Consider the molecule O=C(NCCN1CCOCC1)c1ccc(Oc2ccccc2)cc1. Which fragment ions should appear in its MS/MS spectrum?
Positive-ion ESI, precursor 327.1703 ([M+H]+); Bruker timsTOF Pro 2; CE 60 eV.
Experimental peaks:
240.103:3[C15H14NO2+] 197.060:59[C13H9O2+] 169.065:7[C12H9O+] 168.058:4[C12H8O+] 141.070:100[C11H9+] 121.028:2[C7H5O2+] 115.054:53 77.038:3[C6H5+]
CCS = 185.3
